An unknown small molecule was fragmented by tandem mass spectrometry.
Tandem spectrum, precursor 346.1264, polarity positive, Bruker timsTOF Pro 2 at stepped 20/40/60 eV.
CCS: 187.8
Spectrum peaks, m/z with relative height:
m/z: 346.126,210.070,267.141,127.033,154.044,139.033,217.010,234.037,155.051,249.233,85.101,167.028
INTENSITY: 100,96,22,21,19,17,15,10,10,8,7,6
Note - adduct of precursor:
[M+H]+
exact_mass_neutral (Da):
345.1181
Which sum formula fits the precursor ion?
C14H24N3O3S2+
Which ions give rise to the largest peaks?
267.141 C13H21N3OS+, 234.037 C7H12N3O2S2+, 217.010 C7H9N2O2S2+, 210.070 C9H12N3OS+, 154.044 C6H8N3S+, 139.033 C6H7N2S+, 127.033 C5H7N2S+, 85.101 C6H13+
Formula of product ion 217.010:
C7H9N2O2S2+
How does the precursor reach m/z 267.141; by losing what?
CH3O2S
Formula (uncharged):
C14H23N3O3S2
DBE:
5
Which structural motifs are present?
amide, sulfonamide, thiazole
Predicted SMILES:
C(C)(C)(C)C(C)C(=O)N1CCc2nc(NS(C)(=O)=O)sc2C1
